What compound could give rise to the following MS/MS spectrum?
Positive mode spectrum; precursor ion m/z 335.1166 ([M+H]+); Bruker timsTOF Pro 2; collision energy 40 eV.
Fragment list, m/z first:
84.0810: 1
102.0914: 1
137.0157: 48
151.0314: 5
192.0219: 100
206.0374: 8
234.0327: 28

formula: C17H19ClN2O3
smiles: CCC1(O)CN(C(=O)CCc2ncc(-c3ccc(Cl)cc3)o2)C1
name: 3-[5-(4-chlorophenyl)-1,3-oxazol-2-yl]-1-(3-ethyl-3-hydroxyazetidin-1-yl)propan-1-one
